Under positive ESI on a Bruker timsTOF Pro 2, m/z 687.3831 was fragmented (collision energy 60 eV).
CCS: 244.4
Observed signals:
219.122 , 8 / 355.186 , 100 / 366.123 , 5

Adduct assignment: [2M+Na]+. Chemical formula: C16H24N6O2. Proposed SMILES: Cc1cc(CC(=O)N(C)CC2OCCC2c2nc(C)n[nH]2)n(C)n1.
